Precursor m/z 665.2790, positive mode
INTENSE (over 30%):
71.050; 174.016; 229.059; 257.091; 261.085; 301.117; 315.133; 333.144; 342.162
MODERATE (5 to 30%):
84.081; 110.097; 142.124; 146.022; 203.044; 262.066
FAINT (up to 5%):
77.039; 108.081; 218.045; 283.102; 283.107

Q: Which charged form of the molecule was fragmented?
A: [2M+H]+
Q: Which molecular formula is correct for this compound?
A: C15H19F3N2O3
Q: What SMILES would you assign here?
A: COCC1CN(C(=O)c2ccc(C(F)(F)F)cn2)CC(C)(C)O1
Q: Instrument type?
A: Bruker timsTOF Pro 2
Q: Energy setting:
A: 60 eV
Q: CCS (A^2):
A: 249.0
